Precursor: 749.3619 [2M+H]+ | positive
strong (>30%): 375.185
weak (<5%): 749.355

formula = C19H26N4O2S
instrument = Bruker timsTOF Pro 2
collision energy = 20 eV
ccs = 275.6
